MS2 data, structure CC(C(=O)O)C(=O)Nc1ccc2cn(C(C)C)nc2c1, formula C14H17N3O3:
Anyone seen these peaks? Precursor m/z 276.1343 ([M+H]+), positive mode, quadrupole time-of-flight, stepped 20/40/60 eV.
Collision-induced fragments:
DOMINANT (>30%) | 134.072 [C7H8N3+] 190.098 [C10H12N3O+] 232.145 [C13H18N3O+]
INTERMEDIATE (5-30%) | 107.061 145.077 [C9H9N2+] 157.064 160.052 [C8H6N3O+] 172.087 [C10H10N3+] 234.088 [C11H12N3O3+] 276.135 [C14H18N3O3+]
MINOR (<5%) | 80.051 90.035 105.046 132.057 [C7H6N3+] 176.119 [C10H14N3+] 216.078 [C11H10N3O2+]
